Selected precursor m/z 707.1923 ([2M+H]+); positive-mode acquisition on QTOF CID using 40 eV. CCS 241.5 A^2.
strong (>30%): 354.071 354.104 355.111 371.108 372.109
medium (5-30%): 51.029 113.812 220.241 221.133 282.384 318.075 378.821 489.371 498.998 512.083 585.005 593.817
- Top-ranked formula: C16H17ClFN3O3
- Predicted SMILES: Cc1cc(CNC(=O)N2CCOC(c3ccc(F)c(Cl)c3)C2)on1
- Structure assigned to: 2-(3-chloro-4-fluorophenyl)-N-[(3-methyl-1,2-oxazol-5-yl)methyl]morpholine-4-carboxamide
